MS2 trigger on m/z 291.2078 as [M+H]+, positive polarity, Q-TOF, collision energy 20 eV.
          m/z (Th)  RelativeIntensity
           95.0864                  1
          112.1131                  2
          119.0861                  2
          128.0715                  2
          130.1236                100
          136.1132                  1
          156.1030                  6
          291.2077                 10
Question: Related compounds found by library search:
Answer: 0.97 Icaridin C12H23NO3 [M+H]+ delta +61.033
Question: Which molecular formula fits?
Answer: C17H26N2O2
Question: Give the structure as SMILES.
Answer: Cc1ccc(CCNC(=O)N2CCCCC2CCO)cc1
